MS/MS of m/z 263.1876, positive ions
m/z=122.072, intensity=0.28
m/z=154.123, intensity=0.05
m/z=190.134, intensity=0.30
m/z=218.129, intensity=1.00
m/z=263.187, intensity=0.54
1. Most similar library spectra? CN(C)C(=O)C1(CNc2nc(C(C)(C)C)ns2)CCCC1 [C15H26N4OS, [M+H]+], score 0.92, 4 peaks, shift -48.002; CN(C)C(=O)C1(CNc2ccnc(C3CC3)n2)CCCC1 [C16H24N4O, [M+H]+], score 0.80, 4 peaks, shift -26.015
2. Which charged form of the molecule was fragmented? [M+H]+
3. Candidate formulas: C12H27N2O2P (-2.6 ppm), C14H22N4O (+3.7 ppm), C14H30S2 (+5.5 ppm), C11H26N4OS (-9.2 ppm), C7H19FN10 (+9.6 ppm); 8 CHNOPSFCl formulas within 10 ppm
4. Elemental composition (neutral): C14H22N4O
5. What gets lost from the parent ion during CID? C2H7N (dimethylamine or ethylamine) to 218.129
6. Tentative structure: Cc1nccc(NCC2(C(=O)N(C)C)CCCC2)n1
7. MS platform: Bruker timsTOF Pro 2
8. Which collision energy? 20 eV
